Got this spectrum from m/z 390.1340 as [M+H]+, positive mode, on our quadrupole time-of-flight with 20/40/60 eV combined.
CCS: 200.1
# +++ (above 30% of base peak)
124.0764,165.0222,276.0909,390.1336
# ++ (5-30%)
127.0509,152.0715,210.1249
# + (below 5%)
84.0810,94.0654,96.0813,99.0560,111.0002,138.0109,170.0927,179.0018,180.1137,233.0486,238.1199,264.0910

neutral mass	389.1255
precursor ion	C18H21ClN5O3+
fragments	276.0909 C14H15ClN3O+; 165.0222 C8H6ClN2+; 152.0715 C8H10NO2+; 127.0509 C5H7N2O2+; 124.0764 C7H10NO+; 111.0002 C6H4Cl+; 99.0560 C4H7N2O+; 96.0813 C6H10N+
formula	C18H20ClN5O3
rdbe	11
groups	amide, imide, tertiary amine, urea, benzene ring, piperidine, aryl chloride
smiles	O=C(CN1CCCC(c2nc(-c3ccc(Cl)cc3)no2)C1)N1CCNC1=O
